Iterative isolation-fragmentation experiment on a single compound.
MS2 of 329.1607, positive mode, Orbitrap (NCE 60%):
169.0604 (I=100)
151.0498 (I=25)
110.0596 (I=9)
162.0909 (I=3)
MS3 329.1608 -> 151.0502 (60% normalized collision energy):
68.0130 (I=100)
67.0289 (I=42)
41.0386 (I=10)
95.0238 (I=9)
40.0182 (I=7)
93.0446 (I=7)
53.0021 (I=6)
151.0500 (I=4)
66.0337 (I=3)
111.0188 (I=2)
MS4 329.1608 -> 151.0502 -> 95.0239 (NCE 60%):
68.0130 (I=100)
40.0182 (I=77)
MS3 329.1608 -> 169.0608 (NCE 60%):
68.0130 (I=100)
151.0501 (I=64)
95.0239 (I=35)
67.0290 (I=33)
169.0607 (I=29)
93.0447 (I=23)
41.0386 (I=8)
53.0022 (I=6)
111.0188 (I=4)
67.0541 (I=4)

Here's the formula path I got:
C17H21N4O3+ -(C10H14N2O)-> C7H7N2O2+ -(C3H4O)-> C4H3N2O+
How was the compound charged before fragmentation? [M+H]+
Write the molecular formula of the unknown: C17H20N4O3
Structure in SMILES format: Cc1cccc(OC2CCN(C(=O)c3cc4n(n3)CCCO4)C2)n1
